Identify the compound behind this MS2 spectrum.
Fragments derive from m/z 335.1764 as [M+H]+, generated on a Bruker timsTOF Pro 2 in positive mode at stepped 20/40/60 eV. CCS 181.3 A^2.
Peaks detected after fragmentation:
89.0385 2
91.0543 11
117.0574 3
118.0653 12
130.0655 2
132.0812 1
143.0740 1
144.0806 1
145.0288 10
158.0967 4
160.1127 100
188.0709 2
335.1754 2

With [M+H]+ as the ion type, we get M = 335.1764 - 1.0073 = 334.1691.
Formula: C21H22N2O2, +3.0 ppm, RDBE 12 (one of 38 candidates at 10 ppm).
Major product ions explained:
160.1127 C11H14N+, loss of C10H9NO2
158.0967 C11H12N+, loss of C10H11NO2
145.0288 C9H5O2+, loss of C12H18N2
118.0653 C8H8N+, loss of C13H15NO2
91.0543 C7H7+, loss of C14H16N2O2; benzyl/tropylium
Substructures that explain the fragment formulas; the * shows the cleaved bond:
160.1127 *Cc1ccccc1N1CCCC1
158.0967 *Cc1ccccc1N1CCCC1
145.0288 *C(=O)c1cc2ccccc2o1
118.0653 *c1ccccc1CN(*)C
Note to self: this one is CN(Cc1ccccc1N1CCCC1)C(=O)c1cc2ccccc2o1, C21H22N2O2.
